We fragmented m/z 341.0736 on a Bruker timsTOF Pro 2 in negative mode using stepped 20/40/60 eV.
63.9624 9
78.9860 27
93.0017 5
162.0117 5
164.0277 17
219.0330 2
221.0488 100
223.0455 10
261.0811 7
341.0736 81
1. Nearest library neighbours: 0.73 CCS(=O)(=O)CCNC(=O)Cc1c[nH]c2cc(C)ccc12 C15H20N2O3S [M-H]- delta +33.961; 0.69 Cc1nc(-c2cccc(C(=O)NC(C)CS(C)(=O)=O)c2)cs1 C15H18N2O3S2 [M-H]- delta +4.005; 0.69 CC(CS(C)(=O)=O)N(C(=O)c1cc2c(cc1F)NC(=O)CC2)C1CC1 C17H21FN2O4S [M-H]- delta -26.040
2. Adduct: [M-H]-
3. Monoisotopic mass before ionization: 342.0805
4. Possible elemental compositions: C15H19ClN2O3S (+1.1 ppm), C13H18N4O3S2 (-3.4 ppm), C14H24Cl2O3S (-4.2 ppm), C16H17F2O4P (-6.9 ppm); 103 CHNOPSFCl formulas within 10 ppm
5. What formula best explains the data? C15H19ClN2O3S
6. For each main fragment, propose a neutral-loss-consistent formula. 261.0811 C14H14ClN2O-, 221.0488 C11H10ClN2O-, 164.0277 C9H7ClN-, 162.0117 C9H5ClN-, 93.0017 C2H5O2S-, 78.9860 CH3O2S-, 63.9624 O2S-
7. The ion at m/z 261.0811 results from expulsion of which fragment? CH4O2S
8. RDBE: 7
9. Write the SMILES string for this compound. CC(CS(C)(=O)=O)N(C)C(=O)Cc1c[nH]c2cc(Cl)ccc12
10. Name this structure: 2-(6-chloro-1H-indol-3-yl)-N-(1-methanesulfonylpropan-2-yl)-N-methylacetamide
